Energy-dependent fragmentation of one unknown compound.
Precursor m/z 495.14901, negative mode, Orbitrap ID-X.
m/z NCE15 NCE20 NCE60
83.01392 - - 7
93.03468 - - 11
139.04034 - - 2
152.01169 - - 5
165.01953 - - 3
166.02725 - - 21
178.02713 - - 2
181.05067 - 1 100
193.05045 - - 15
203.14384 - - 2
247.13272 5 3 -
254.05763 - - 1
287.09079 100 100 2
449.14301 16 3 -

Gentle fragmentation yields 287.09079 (C16H15O5-) as the main ion, while stronger fragmentation makes 181.05067 (C9H9O4-) the main ion.
- Ion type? [M+HCOO]-
- Best-fit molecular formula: C22H26O10
- What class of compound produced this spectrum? Flavonoids / Flavonoid glycosides
- Compound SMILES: COc1ccc(CCC(=O)c2c(O)cc(O)cc2OC2OC(CO)C(O)C(O)C2O)cc1
- Name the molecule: 4-Methoxyphlorizin
- In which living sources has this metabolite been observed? Iryanthera sagotiana
